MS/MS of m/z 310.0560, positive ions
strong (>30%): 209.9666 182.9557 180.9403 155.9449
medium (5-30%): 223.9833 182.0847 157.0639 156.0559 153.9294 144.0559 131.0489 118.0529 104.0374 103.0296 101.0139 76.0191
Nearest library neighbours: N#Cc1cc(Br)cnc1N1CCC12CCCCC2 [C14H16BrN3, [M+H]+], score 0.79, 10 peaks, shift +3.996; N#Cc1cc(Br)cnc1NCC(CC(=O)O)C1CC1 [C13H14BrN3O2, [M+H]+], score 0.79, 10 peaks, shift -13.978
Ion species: [M+H]+
Which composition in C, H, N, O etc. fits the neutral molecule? C13H16BrN3O
What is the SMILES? CC1CC(CO)CN(c2ncc(Br)cc2C#N)C1
Identify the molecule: 5-bromo-2-[3-(hydroxymethyl)-5-methylpiperidin-1-yl]pyridine-3-carbonitrile
Instrument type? Bruker timsTOF Pro 2
CE: 60 eV
